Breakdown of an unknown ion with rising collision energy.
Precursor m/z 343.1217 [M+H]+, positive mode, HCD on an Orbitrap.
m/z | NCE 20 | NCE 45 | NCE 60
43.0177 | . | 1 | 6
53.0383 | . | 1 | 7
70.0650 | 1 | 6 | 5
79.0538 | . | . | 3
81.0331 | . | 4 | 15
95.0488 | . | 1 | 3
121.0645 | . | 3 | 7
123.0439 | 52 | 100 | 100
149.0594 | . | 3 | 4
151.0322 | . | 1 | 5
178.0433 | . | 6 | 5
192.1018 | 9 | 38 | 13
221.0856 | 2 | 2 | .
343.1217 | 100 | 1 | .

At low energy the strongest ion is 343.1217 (C17H19N4O2S+), but at high energy 123.0439 (C7H7O2+) outgrows it.
1. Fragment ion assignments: 192.1018 C11H14NO2+; 123.0439 C7H7O2+; 81.0331 C5H5O+
2. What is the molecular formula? C17H18N4O2S
3. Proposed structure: Cc1cc(C(=O)N2CCN(c3ncnc4ccsc34)CC2)c(C)o1
